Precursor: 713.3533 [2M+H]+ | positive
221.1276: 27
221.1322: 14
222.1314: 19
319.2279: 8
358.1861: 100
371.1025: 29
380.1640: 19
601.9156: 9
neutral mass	356.1736
formula	C20H24N2O4
groups	amide, methoxy, benzene ring
smiles	c1c(OC)ccc2c1OCCN(C(=O)c1coc(C3CCCCC3)n1)C2
instrument	Bruker timsTOF Pro 2
collision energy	40 eV
ccs	247.1
